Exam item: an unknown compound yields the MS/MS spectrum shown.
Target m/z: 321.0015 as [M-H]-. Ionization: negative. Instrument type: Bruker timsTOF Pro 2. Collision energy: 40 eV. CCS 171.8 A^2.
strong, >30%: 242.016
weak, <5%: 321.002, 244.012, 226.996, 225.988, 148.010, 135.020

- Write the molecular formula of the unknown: C13H10N2O4S2
- Putative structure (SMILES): CS(=O)(=O)c1ccc2nc(NC(=O)c3ccco3)sc2c1
- Chemical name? N-(6-methanesulfonyl-1,3-benzothiazol-2-yl)furan-2-carboxamide
